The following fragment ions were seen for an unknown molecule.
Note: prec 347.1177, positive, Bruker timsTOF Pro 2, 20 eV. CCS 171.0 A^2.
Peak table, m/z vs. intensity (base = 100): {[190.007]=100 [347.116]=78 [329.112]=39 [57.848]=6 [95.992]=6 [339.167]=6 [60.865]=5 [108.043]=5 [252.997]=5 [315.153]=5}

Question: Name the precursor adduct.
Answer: [M+H]+
Question: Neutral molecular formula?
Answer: C16H18N4O3S
Question: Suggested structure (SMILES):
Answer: O=C(O)CCC1CCCN(C(=O)c2csc(-c3ncccn3)n2)C1
